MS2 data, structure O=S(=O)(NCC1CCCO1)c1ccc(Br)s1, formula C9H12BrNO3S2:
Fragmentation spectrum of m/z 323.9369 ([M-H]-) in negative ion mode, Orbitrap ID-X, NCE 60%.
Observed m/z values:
Peak m/z,abundance
80.9797,1.000
78.9182,0.600
94.9828,0.156
160.9056,0.076
